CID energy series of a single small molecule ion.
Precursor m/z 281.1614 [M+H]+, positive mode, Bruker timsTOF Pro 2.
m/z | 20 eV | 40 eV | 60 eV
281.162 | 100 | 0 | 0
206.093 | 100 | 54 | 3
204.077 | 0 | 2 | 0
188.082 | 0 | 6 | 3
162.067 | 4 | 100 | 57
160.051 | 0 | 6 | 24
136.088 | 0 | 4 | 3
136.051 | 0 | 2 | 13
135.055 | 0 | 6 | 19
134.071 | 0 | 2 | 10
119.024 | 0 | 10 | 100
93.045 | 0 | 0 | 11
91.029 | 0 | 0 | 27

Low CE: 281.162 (C13H21N4O3+) most intense. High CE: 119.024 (C6H3N2O+) most intense.
Fragments	206.093 C10H12N3O2+; 162.067 C8H8N3O+; 160.051 C8H6N3O+; 136.051 C6H6N3O+; 135.055 C7H7N2O+; 119.024 C6H3N2O+; 93.045 C5H5N2+; 91.029 C5H3N2+
Formula	C13H20N4O3
Smiles	CC(O)CNC(=O)Nc1ccc(N2CCOCC2)nc1
Name	3-(2-hydroxypropyl)-1-[6-(morpholin-4-yl)pyridin-3-yl]urea
